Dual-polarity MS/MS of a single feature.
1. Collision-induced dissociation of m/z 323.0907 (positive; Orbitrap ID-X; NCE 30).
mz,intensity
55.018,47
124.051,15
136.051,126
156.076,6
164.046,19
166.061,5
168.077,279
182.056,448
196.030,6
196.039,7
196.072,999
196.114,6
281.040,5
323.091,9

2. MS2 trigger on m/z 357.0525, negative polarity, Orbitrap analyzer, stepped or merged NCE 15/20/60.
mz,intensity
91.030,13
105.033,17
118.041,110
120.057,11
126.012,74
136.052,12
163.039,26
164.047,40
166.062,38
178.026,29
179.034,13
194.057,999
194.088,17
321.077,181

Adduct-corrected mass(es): 322.0834 from 323.0907 as [M+H]+; 322.0831 from 357.0525 as [M+Cl]-.
Q: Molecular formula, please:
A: C14H15ClN4O3
Q: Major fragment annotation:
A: from the [M+Cl]- precursor, 321.077 C14H14ClN4O3-; 194.057 C8H8N3O3-; 164.047 C7H6N3O2-; 126.012 C6H5ClN-; 118.041 C6H4N3-
Q: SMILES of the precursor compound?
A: COCc1cc(=O)n(CC(=O)Nc2ccc(Cl)cc2)c(N)n1
Q: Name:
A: 2-[2-AMINO-4-(METHOXYMETHYL)-6-OXO-1,6-DIHYDROPYRIMIDIN-1-YL]-N-(4-CHLOROPHENYL)ACETAMIDE
